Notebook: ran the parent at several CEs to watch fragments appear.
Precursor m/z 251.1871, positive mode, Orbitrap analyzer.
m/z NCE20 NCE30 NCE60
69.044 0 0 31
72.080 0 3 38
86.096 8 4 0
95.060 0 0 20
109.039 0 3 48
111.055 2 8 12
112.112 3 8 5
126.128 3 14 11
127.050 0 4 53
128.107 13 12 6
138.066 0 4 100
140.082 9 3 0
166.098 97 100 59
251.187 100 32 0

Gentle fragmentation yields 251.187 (C13H23N4O+) as the main ion, while stronger fragmentation makes 138.066 (C6H8N3O+) the main ion.
Adduct: [M+H]+
Fragments: 166.098 C8H12N3O+, 138.066 C6H8N3O+, 111.055 C5H7N2O+, 109.039 C5H5N2O+, 95.060 C5H7N2+, 72.080 C4H10N+, 69.044 C3H5N2+
Formula: C13H22N4O
Name: 3-cyclopropyl-3-ethyl-1-(1-ethyl-3,5-dimethyl-1H-pyrazol-4-yl)urea
Smiles: CCN(C(=O)Nc1c(C)nn(CC)c1C)C1CC1
